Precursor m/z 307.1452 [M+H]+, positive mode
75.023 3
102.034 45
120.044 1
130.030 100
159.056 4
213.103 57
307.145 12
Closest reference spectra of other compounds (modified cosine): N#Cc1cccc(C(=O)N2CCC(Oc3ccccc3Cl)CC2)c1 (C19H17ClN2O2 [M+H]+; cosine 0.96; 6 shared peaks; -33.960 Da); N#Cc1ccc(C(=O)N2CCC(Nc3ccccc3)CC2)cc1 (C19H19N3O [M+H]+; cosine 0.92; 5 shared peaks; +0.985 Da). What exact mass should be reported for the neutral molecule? 306.1368. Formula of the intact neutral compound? C19H18N2O2. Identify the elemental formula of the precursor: C19H19N2O2+. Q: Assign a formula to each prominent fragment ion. 213.103 C13H13N2O+, 130.030 C8H4NO+, 102.034 C7H4N+. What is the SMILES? N#Cc1ccc(C(=O)N2CCC(Oc3ccccc3)CC2)cc1. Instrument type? Bruker timsTOF Pro 2. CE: 20/40/60 eV combined.
